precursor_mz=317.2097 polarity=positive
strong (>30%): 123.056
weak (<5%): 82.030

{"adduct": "[M+H]+", "candidate_formulas": "C16H24N6O (+4.0 ppm), C13H28N6OS (-6.7 ppm), C21H26F2 (+6.9 ppm), C17H29FO4 (-8.1 ppm); 16 CHNOPSFCl formulas within 10 ppm", "formula": "C16H24N6O", "precursor_ion": "C16H25N6O+", "fragments": "123.056 C6H7N2O+", "groups": "amide, piperidine, pyrazole", "smiles": "N1(C(=O)c2cn(C)nc2C)CCCCC1c1n[nH]c(C(C)C)n1", "name": "1-(1,3-dimethyl-1H-pyrazole-4-carbonyl)-2-[5-(propan-2-yl)-1H-1,2,4-triazol-3-yl]piperidine", "instrument": "Bruker timsTOF Pro 2", "collision_energy": "60 eV", "ccs": "178.0"}
